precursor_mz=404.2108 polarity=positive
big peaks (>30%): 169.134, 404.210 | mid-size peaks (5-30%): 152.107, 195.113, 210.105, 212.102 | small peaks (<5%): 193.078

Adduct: [M+H]+
Formula: C22H30ClN3O2
Precursor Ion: C22H31ClN3O2+
Fragments: 210.105 C12H17ClN+, 195.113 C10H15N2O2+, 193.078 C12H14Cl+, 169.134 C9H17N2O+, 152.107 C9H14NO+
Groups: amide; urea; benzene ring; piperidine; aryl chloride
Smiles: O=C(NCC1(c2cccc(Cl)c2)CCCC1)NC1CCN(C(=O)C2CC2)CC1
Name: 3-{[1-(3-chlorophenyl)cyclopentyl]methyl}-1-(1-cyclopropanecarbonylpiperidin-4-yl)urea
Instrument: Bruker timsTOF Pro 2
Collision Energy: 20 eV
Ccs: 192.2
